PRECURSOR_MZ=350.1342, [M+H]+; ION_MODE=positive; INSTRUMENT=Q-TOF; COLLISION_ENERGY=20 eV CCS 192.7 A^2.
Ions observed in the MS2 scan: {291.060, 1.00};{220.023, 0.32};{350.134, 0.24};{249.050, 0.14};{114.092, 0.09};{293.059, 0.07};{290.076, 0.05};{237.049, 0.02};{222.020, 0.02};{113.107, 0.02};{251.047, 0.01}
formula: C17H20FN3O2S
groups: amide; benzene ring; thiazole; aryl fluoride
smiles: CC(C)NC(=O)CCNC(=O)c1cnc(Cc2ccc(F)cc2)s1
